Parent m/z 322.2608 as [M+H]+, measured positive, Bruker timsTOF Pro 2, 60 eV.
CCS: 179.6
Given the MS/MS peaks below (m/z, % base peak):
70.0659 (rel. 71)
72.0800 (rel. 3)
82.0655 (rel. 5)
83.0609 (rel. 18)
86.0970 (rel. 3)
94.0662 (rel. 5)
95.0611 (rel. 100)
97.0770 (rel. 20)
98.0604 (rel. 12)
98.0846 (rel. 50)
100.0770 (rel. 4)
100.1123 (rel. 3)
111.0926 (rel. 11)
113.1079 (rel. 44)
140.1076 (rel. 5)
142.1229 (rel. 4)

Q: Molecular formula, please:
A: C17H31N5O
Q: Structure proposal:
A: C1CN(CC2CN(C(C)C)CCO2)CCN1Cc1nccn1C
